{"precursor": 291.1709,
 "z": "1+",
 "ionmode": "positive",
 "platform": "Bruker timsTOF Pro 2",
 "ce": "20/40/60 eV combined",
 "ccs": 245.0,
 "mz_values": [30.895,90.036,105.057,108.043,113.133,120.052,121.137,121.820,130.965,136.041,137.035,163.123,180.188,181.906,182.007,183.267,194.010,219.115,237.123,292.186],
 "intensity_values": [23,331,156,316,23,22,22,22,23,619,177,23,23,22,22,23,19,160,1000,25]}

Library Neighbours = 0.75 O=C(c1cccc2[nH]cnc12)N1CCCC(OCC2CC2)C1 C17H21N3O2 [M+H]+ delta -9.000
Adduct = [M+H]+
Formula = C16H22N2O3
Fragments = 237.123 C12H17N2O3+; 136.041 C7H6NO2+; 90.036 C6H4N+
Smiles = Cc1cc(C(=O)N2CCCC(OCC3CC3)C2)cc(O)n1
Name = 4-[3-(cyclopropylmethoxy)piperidine-1-carbonyl]-6-methylpyridin-2-ol
